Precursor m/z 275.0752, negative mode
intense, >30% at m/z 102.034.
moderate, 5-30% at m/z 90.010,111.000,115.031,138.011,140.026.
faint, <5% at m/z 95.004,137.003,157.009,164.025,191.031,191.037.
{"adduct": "[M-H]-", "formula": "C13H10F2N4O", "fragments": "191.037 C11H3N4-; 138.011 C5HFN3O-; 102.034 C7H4N-", "smiles": "Cn1ncc(NC(=O)c2ccc(C#N)cc2)c1C(F)F", "instrument": "Bruker timsTOF Pro 2", "collision_energy": "60 eV", "ccs": "160.7"}
